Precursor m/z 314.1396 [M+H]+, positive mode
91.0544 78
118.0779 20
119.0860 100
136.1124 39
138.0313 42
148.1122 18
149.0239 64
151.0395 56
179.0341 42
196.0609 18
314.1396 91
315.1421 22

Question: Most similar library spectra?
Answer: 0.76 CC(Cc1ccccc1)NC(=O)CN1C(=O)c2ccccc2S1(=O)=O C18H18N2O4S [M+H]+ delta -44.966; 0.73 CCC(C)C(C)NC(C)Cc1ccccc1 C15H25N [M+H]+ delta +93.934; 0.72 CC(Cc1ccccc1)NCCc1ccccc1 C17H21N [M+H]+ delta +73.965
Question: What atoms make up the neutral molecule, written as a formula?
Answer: C18H19NO4
Question: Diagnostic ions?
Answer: 91.0544 = benzyl/tropylium
Question: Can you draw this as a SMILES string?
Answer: CC(CNC(=O)COc1ccc2c(c1)OCO2)c1ccccc1
Question: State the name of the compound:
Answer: 2-(1,3-dioxaindan-5-yloxy)-N-(2-phenylpropyl)acetamide
Question: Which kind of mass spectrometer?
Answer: Bruker timsTOF Pro 2
Question: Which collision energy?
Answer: 20 eV
Question: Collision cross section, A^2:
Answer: 176.9
